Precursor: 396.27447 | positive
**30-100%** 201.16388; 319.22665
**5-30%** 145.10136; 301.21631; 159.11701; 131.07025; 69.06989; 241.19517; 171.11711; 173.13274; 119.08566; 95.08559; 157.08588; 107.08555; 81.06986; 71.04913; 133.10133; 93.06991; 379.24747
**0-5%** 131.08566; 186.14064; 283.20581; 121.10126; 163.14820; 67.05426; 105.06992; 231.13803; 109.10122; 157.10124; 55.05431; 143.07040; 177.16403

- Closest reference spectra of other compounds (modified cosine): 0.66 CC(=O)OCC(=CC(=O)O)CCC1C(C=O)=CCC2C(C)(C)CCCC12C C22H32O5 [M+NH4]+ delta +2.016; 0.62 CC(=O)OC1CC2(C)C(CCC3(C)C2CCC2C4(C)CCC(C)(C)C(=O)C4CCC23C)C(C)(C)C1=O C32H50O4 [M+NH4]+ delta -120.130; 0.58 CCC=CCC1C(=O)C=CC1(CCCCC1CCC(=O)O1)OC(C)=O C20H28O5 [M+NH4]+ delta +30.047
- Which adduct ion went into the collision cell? [M+NH4]+
- Candidate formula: C22H34O5
- Which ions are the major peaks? 319.22665 C20H31O3+, 301.21631 C20H29O2+, 241.19517 C18H25+, 201.16388 C15H21+, 159.11701 C12H15+, 145.10136 C11H13+, 131.07025 C6H11O3+, 69.06989 C5H9+
- From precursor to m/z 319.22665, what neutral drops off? C2H7NO2
- Can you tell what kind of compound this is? Diterpenoids
- Anyone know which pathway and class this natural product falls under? Terpenoids / Diterpenoids
- Assigned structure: CC(=O)OCC1=CCC2C(C)(C)CCCC2(C)C12CCC(C)(CC(=O)O)O2
- What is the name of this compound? 17-Acetoxygrindelic acid
- Instrument: Orbitrap ID-X
- Collision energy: merged NCE 15/20/60
